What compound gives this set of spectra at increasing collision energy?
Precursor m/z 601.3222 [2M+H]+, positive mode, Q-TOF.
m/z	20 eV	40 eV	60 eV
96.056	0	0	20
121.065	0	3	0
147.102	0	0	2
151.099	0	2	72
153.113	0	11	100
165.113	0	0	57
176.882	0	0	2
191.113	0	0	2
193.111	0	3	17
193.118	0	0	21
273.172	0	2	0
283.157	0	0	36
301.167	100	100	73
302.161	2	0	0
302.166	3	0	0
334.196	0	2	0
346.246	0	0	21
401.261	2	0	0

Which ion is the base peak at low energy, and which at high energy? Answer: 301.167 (C16H21N4O2+) and 153.113 (C7H13N4+), respectively.
FRAGMENTS	301.167 C16H21N4O2+, 283.157 C16H19N4O+, 165.113 C8H13N4+, 153.113 C7H13N4+, 151.099 C7H11N4+, 96.056 C4H6N3+
FORMULA	C16H20N4O2
SMILES	Cc1ccc(OCC(=O)N2CCC(c3nnc[nH]3)CC2)cc1
